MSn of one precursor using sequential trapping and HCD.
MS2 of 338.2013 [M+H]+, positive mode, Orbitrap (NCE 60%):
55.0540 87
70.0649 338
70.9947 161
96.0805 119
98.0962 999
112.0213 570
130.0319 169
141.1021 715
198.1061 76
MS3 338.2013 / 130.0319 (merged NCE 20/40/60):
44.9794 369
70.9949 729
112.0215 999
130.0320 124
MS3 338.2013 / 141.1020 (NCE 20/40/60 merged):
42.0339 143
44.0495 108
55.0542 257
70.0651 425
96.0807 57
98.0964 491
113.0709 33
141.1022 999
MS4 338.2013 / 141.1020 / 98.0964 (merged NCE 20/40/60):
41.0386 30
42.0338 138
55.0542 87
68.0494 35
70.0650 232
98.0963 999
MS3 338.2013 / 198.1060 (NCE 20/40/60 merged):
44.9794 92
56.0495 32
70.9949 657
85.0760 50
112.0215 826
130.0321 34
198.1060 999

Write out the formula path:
C16H28N5OS+, minus C9H15N3S gives C7H13N2O+, minus CHNO gives C6H12N+
C16H28N5OS+, minus C7H12N2O gives C9H16N3S+
FORMULA	C16H27N5OS
SMILES	Cc1nc(CN2CCN(C(=O)NC3CCN(C)CC3)CC2)cs1
